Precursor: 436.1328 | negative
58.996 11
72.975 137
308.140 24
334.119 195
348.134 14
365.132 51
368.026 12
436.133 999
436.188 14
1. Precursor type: [M-H]-
2. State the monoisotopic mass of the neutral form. 437.1409
3. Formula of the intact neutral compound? C23H23N3O4S
4. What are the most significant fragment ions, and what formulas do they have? 334.119 C19H16N3O3-, 72.975 C2HOS-
5. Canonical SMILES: COc1ccc2[nH]cc(CCNC(=O)c3ccc(NC(=O)C4=CSCCO4)cc3)c2c1
6. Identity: N-(4-{[2-(5-METHOXY-1H-INDOL-3-YL)ETHYL]CARBAMOYL}PHENYL)-5,6-DIHYDRO-1,4-OXATHIINE-2-CARBOXAMIDE
7. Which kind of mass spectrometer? Orbitrap ID-X
8. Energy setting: 20% (normalized)
